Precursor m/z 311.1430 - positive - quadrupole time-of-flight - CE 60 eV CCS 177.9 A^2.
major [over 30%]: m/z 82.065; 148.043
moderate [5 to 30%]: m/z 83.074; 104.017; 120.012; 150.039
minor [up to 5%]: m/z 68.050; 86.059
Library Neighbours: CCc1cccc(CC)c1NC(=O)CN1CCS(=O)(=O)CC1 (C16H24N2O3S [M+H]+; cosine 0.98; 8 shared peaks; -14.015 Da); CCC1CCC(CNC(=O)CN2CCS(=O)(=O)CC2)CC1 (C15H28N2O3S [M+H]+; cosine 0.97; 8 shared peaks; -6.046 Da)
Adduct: [M+H]+
Formula: C15H22N2O3S
Fragments: 148.043 C5H10NO2S+; 120.012 C3H6NO2S+; 104.017 C3H6NOS+; 83.074 C5H9N+; 82.065 C5H8N+
Rdbe: 6
Smiles: Cc1cc(C)c(NC(=O)CN2CCS(=O)(=O)CC2)c(C)c1
